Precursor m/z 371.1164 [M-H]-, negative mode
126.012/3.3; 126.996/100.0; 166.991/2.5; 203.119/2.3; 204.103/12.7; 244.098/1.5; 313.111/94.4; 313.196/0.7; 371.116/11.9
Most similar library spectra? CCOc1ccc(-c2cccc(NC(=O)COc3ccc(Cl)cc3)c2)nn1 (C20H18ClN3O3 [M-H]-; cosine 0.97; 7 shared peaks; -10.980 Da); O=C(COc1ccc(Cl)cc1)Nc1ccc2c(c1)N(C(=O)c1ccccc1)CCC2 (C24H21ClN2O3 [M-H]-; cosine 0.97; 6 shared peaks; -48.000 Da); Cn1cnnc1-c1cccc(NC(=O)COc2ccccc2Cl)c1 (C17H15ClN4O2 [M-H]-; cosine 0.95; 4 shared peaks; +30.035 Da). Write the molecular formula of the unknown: C20H21ClN2O3. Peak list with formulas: 313.111 C18H18ClN2O-; 204.103 C12H14NO2-; 126.996 C6H4ClO-. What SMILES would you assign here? Cc1ccc(NC(=O)COc2ccc(Cl)cc2)cc1N1CCCCC1=O. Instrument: Orbitrap ID-X. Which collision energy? NCE 30.
